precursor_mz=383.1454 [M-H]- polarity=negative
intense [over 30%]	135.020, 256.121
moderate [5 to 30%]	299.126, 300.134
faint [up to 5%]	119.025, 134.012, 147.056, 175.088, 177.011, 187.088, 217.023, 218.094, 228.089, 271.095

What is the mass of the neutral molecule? 384.1522. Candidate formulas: C16H19F3N6O2 (+1.3 ppm), C16H28ClF2N2O2P (-4.7 ppm), C15H25N6O2PS (+7.7 ppm), C19H16N10 (-8.5 ppm); 110 CHNOPSFCl formulas within 10 ppm. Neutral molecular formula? C16H19F3N6O2. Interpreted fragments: 300.134 C14H17F3N3O-; 299.126 C14H15N6O2-; 175.088 C10H11N2O-; 147.056 C8H7N2O-; 135.020 C6H3N2O2-. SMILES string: O=C(Nc1ccc(OCC(F)(F)F)nc1)N1CCC(Cn2cncn2)CC1. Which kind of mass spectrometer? Bruker timsTOF Pro 2. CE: 40 eV. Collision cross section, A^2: 196.2.
